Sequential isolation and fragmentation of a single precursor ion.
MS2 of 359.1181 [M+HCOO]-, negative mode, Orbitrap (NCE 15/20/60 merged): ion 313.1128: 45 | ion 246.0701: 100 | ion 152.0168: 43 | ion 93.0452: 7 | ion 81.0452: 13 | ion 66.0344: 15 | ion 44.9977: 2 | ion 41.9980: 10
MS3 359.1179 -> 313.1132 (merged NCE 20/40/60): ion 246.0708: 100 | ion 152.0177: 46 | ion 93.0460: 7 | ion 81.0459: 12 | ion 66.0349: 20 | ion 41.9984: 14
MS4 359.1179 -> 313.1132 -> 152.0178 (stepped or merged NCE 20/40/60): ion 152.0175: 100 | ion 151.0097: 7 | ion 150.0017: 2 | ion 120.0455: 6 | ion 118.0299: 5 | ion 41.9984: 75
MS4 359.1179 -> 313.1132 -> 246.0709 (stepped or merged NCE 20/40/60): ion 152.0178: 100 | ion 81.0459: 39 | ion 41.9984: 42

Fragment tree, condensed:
C17H19N4O3S- -(CH2O2)-> C16H17N4OS- -(C9H11N3)-> C7H6NOS-
C17H19N4O3S- -(CH2O2)-> C16H17N4OS- -(C4H5N)-> C12H12N3OS-
Formula	C16H18N4OS
Smiles	O=C(CC(c1ccsc1)n1cccc1)NCCc1cnc[nH]1
